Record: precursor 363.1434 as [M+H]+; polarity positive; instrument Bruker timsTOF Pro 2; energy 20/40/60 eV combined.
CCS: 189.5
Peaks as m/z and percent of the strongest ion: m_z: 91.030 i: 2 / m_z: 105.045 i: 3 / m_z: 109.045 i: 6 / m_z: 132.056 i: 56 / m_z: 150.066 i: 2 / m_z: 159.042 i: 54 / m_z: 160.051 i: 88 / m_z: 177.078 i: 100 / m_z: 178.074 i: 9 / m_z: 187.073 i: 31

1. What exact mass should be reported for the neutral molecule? 362.1354
2. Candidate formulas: C18H17F3N4O (+1.9 ppm), C20H26O2S2 (-3.6 ppm), C15H30Cl2FO2P (+4.6 ppm), C10H27N4O6PS (-7.6 ppm), C8H21ClF2N10S (+9.2 ppm); 101 CHNOPSFCl formulas within 10 ppm
3. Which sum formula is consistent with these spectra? C18H17F3N4O
4. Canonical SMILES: n1cn(C)c2nccc(C(=O)NC(C)(C)c3ccc(C(F)(F)F)cc3)c12
5. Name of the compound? 3-methyl-N-{2-[4-(trifluoromethyl)phenyl]propan-2-yl}-3H-imidazo[4,5-b]pyridine-7-carboxamide
